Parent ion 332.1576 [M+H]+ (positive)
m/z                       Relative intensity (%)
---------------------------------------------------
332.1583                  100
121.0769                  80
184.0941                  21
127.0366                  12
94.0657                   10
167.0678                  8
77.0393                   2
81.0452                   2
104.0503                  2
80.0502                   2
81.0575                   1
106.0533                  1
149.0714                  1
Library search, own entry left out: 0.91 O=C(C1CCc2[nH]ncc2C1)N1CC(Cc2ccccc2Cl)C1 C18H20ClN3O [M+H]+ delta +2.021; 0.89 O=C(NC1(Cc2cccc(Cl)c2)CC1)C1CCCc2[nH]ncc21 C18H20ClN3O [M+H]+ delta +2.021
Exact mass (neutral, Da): 331.1496
Anyone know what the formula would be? C18H19F2N3O
Major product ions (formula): 184.0941 C10H12F2N+; 167.0678 C10H9F2+; 127.0366 C7H5F2+
Annotated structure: c1(F)ccc(CC2CN(C(=O)C3CCCc4[nH]ncc43)C2)c(F)c1
Instrument: Bruker timsTOF Pro 2
Which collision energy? 20/40/60 eV combined
Collision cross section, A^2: 177.9
